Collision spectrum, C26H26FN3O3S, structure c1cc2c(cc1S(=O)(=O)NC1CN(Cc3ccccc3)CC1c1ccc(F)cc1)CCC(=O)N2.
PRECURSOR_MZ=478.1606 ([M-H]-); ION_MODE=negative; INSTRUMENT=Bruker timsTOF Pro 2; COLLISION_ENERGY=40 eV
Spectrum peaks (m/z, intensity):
LARGE (>30%) | 210.0236 [C9H8NO3S-], 225.0344, 478.1627 [C26H25FN3O3S-]
MEDIUM (5-30%) | 146.0611 [C9H8NO-], 161.0727, 278.0610, 345.0730
CCS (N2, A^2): 216.9
